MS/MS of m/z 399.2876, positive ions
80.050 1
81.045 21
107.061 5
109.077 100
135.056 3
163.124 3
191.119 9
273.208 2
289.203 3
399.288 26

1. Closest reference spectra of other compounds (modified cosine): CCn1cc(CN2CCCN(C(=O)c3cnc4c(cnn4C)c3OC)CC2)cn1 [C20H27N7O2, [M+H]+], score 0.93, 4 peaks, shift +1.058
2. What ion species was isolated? [M+H]+
3. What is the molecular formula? C22H34N6O
4. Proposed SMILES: CCn1cc(CN2CCCN(C(=O)c3cnn(CC(C)C)c3C3CC3)CC2)cn1
5. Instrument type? Bruker timsTOF Pro 2
6. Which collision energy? 20/40/60 eV combined
7. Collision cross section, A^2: 202.1
